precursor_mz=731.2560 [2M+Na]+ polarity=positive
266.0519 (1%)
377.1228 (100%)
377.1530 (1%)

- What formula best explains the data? C18H18N4O4
- Instrument: Bruker timsTOF Pro 2
- Which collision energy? 20 eV
- Collision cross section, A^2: 263.4
